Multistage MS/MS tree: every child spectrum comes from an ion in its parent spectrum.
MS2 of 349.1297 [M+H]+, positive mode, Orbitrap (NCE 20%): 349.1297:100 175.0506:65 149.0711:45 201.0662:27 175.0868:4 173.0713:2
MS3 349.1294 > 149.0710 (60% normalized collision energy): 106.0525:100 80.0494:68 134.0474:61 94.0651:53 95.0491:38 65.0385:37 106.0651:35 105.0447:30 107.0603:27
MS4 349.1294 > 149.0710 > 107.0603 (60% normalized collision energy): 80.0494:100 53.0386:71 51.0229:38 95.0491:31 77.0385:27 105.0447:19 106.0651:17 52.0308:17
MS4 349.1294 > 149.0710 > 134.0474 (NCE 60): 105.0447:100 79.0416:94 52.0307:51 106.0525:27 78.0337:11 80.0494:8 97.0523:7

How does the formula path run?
C19H17N4O3+ -(C11H8N2O2)-> C8H9N2O+ -(C2H2O)-> C6H7N2+
C19H17N4O3+ -(C11H8N2O2)-> C8H9N2O+ -(CH3)-> C7H6N2O+
Formula: C19H16N4O3
Q: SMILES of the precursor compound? Cc1ccc(NC(=O)c2ccc3[nH]c(=O)n(C)c3c2)cc1-c1ncco1
